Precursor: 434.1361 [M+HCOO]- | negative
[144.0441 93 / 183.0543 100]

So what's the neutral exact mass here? 389.1376
Formula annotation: C22H19N3O4
Likely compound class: Carboxylic acids and derivatives
Suggested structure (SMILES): COC(=O)C(Cc1c[nH]c2ccccc12)NC(=O)c1cc(=O)[nH]c2ccccc12
Instrument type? Orbitrap ID-X
Energy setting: NCE 60
